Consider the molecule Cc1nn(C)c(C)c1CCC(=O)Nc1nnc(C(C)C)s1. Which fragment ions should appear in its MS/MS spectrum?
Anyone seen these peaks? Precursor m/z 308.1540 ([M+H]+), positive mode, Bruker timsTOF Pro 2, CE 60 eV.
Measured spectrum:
above 30% of base peak: 123.092 [C7H11N2+]
5-30%: 75.001	111.092 [C6H11N2+]	144.060 [C5H10N3S+]
below 5%: 82.066	102.037	127.033 [C5H7N2S+]
Ion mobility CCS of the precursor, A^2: 178.4
